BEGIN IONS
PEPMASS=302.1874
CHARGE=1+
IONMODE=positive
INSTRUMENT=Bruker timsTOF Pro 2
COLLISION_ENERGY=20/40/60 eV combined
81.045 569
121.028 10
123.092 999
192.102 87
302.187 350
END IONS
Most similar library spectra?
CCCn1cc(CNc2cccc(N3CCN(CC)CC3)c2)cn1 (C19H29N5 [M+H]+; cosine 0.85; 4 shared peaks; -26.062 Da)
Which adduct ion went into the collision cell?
[M+H]+
Which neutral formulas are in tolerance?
C16H28ClNO2 (-2.4 ppm), C8H25FN7O2P (+3.3 ppm), C17H23N3O2 (+3.6 ppm), C14H27ClF3N (+5.7 ppm); 17 CHNOPSFCl formulas within 10 ppm
Top-ranked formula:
C17H23N3O2
Assign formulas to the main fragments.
192.102 C11H14NO2+; 123.092 C7H11N2+; 81.045 C4H5N2+
Putative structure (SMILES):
CC(C)n1ccnc1CN(C)CC1COc2ccccc2O1
